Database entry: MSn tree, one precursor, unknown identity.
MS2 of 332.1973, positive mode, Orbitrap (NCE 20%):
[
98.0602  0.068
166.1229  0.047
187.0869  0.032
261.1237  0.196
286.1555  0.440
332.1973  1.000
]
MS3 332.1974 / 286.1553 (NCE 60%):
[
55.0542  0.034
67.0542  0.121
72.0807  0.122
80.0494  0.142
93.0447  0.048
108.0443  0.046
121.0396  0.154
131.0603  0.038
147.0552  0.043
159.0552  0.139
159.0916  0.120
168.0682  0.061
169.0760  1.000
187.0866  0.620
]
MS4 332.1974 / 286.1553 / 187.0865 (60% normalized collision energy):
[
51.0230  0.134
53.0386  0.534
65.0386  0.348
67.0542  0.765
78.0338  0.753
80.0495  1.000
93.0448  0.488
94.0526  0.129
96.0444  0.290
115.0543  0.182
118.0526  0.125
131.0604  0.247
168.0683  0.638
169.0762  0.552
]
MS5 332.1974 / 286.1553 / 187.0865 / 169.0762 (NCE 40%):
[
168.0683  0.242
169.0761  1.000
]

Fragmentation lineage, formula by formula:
C18H26N3O3+, minus C2H6O gives C16H20N3O2+, minus C5H9NO gives C11H11N2O+, minus H2O gives C11H9N2+
Q: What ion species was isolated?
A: [M+H]+
Q: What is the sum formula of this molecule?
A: C18H25N3O3
Q: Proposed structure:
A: CCOC(=O)c1cccnc1N1CCC(C(=O)N2CCCC2)CC1
